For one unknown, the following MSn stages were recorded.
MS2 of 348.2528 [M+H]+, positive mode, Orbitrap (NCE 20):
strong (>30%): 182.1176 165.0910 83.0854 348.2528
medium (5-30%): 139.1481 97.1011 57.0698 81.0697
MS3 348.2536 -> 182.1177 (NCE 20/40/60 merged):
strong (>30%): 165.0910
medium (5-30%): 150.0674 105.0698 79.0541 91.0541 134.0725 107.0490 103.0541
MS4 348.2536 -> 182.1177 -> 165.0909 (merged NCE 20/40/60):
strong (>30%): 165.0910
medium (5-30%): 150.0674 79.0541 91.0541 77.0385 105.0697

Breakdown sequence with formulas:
C21H34NO3+ -(C11H18O)-> C10H16NO2+ -(H3N)-> C10H13O2+
What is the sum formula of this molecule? C21H33NO3
Write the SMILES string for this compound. CCCCC1CCC(C(=O)NCCc2ccc(OC)c(OC)c2)CC1
Compound: 4-butyl-N-[2-(3,4-dimethoxyphenyl)ethyl]cyclohexanecarboxamide
